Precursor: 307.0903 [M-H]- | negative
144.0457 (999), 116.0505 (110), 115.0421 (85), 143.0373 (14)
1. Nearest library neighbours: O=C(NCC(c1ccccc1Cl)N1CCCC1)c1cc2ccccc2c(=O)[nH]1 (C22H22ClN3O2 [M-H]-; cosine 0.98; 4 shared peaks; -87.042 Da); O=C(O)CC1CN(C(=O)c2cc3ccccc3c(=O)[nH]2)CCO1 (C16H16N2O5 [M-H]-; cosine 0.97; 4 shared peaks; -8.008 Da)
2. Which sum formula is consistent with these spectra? C15H14F2N2O3
3. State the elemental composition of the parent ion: C15H13F2N2O3-
4. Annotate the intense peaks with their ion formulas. 144.0457 C9H6NO-, 116.0505 C8H6N-
5. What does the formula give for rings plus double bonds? 9
6. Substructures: amide; alcohol; benzene ring; pyridine; pyrrolidine
7. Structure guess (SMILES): O=C(c1cc2ccccc2c(=O)[nH]1)N1CC(F)(F)CC1CO
8. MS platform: Bruker timsTOF Pro 2
9. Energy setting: 60 eV
10. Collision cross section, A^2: 164.9
